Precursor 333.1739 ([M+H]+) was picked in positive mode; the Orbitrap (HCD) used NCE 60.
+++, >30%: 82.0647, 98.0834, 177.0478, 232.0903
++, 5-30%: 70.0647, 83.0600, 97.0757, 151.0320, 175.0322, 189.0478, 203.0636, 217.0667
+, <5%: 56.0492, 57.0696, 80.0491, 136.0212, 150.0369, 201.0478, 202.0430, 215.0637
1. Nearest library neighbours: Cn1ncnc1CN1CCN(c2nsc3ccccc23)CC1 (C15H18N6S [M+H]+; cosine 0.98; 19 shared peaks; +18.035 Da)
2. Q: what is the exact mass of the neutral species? 332.1671
3. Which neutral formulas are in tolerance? C17H24N4OS (-1.4 ppm), C18H30Cl2O (-2.3 ppm), C12H24F4N4S (+2.5 ppm), C13H27ClF2N2O3 (-3.6 ppm), C8H23F2N8O2P (+5.0 ppm); 19 CHNOPSFCl formulas within 5 ppm
4. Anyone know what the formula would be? C17H24N4OS
5. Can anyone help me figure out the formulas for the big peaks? 232.0903 C12H14N3S+; 177.0478 C9H9N2S+; 151.0320 C7H7N2S+; 98.0834 C5H10N2+; 82.0647 C5H8N+
6. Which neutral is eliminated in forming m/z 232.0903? C5H11NO
7. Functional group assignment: amide; tertiary amine; benzene ring; piperazine
8. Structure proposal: CC(C)(C)NC(=O)CN1CCN(c2nsc3ccccc23)CC1
